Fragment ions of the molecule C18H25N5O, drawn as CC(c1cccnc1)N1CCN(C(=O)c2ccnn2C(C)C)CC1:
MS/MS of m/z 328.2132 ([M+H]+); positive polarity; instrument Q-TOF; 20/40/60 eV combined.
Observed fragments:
mass = 328.2139, abundance = 11, id = C18H26N5O+
mass = 286.1674, abundance = 3, id = C15H20N5O+
mass = 223.1561, abundance = 18, id = C11H19N4O+
mass = 181.1091, abundance = 13, id = C8H13N4O+
mass = 138.0674, abundance = 6, id = C6H8N3O+
mass = 137.0716, abundance = 9, id = C7H9N2O+
mass = 108.0814, abundance = 42, id = C7H10N+
mass = 106.0658, abundance = 100, id = C7H8N+
mass = 95.0246, abundance = 23, id = C4H3N2O+
mass = 93.0580, abundance = 4, id = C6H7N+
mass = 87.0925, abundance = 4, id = C4H11N2+
mass = 80.0508, abundance = 5, id = C5H6N+
mass = 79.0552, abundance = 4, id = C6H7+
mass = 78.0350, abundance = 11, id = C5H4N+
mass = 77.0395, abundance = 6, id = C6H5+
CCS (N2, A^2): 184.9
